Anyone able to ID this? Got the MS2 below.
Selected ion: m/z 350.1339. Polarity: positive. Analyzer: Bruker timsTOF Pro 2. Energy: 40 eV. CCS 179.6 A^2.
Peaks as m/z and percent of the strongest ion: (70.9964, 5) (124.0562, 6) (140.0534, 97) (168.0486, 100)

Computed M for [M+H]+: 350.1339 - 1.0073 = 349.1266
Elemental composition C17H20FN3O2S (+1.7 ppm, RDBE 9), picked from 78 formulas within 10 ppm.
Explained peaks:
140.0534 C7H10NS+, loss of C10H11FN2O2
124.0562 C7H7FN+, loss of C10H14N2O2S
Substructures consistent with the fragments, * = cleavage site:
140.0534 *c1sc(CCC)nc1C
124.0562 *CN(*)c1ccc(F)cc1
Compound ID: 3-[N-(4-fluorophenyl)-1-(4-methyl-2-propyl-1,3-thiazol-5-yl)formamido]propanamide; molecular formula C17H20FN3O2S; SMILES CCCc1nc(C)c(C(=O)N(CCC(N)=O)c2ccc(F)cc2)s1
